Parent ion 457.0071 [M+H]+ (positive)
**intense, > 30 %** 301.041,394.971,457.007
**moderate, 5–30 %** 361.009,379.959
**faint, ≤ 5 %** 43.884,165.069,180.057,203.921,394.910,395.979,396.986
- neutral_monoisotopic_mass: 456.0000
- Formula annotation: C17H15BrClFN4O3
- Chemical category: Benzimidazoles
- Which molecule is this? Selumetinib
- Please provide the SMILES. Cn1cnc2c(F)c(Nc3ccc(Br)cc3Cl)c(C(=O)NOCCO)cc21
- Which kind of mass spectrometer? Orbitrap ID-X
- CE: NCE 20
